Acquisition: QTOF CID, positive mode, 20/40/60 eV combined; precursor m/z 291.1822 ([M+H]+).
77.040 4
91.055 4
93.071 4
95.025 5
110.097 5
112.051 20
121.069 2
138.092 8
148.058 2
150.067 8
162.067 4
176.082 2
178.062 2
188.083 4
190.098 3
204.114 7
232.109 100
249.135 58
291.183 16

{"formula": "C15H22N4O2", "smiles": "CC(C)Oc1ccnc(NC2CCC(=O)NC2C2CC2)n1"}
